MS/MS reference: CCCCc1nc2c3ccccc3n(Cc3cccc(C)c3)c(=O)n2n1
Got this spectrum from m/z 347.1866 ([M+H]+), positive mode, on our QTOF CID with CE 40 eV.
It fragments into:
77.038 6 C6H5+ | 79.054 6 C6H7+ | 103.054 4 C8H7+ | 105.070 100 C8H9+
